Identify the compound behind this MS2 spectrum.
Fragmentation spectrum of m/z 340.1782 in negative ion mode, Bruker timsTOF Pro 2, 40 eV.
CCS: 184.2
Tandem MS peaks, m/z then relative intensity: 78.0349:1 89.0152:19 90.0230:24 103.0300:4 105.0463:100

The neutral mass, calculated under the [M-H]- assumption, is 340.1782 + 1.0073 = 341.1855 Da.
Formula: C18H23N5O2, +0.9 ppm, RDBE 10 (one of 32 candidates at 10 ppm).
Major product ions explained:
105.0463 C6H5N2-, loss of C12H17N3O2
103.0300 C6H3N2-, loss of C12H19N3O2
90.0230 C5H2N2-, loss of C13H20N3O2
89.0152 C5HN2-, loss of C13H21N3O2
Bond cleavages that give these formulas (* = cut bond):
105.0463 *c1ccc(C#N)n1C
103.0300 *c1ccc(C#N)n1C
90.0230 *c1ccc(C#N)n1*
89.0152 *c1ccc(C#N)n1*
Result: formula C18H23N5O2, SMILES CCn1nccc1C1OCCCC1CNC(=O)c1ccc(C#N)n1C
